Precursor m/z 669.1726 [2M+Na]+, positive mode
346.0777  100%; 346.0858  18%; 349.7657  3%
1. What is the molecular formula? C12H16F3N3O2S
2. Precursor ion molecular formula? C24H32F6N6NaO4S2+
3. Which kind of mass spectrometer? Bruker timsTOF Pro 2
4. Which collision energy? 60 eV
5. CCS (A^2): 237.9
